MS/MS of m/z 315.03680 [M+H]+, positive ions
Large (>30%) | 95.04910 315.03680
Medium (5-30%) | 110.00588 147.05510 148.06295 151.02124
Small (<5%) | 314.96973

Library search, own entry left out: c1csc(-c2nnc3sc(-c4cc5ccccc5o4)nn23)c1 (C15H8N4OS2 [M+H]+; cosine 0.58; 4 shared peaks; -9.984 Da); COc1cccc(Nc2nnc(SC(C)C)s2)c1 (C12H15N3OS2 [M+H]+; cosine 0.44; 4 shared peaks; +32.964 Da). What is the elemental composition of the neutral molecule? C14H10N4OS2. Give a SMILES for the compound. COc1cccc(-c2nn3c(-c4cccs4)nnc3s2)c1. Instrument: Orbitrap ID-X. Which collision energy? NCE 20/45/60 merged.
